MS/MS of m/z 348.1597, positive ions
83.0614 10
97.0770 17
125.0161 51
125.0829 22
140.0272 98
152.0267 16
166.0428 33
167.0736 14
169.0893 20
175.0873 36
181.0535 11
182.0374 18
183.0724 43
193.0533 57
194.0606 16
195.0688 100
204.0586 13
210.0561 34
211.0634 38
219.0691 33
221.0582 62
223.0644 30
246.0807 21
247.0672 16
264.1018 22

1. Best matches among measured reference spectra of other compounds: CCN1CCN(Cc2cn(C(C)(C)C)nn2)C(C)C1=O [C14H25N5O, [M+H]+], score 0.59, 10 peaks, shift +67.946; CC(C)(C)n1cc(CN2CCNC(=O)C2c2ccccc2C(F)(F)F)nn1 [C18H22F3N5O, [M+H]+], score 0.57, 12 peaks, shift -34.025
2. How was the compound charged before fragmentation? [M+H]+
3. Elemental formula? C17H22ClN5O
4. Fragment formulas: 221.0582 C10H10ClN4+, 195.0688 C10H12ClN2+, 140.0272 C7H7ClN+
5. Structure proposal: CC(C)(C)n1cc(CN2CCNC(=O)C2c2ccccc2Cl)nn1
6. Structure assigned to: 4-[(1-tert-butyl-1H-1,2,3-triazol-4-yl)methyl]-3-(2-chlorophenyl)piperazin-2-one
7. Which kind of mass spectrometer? Bruker timsTOF Pro 2
8. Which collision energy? 40 eV
9. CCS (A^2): 183.1
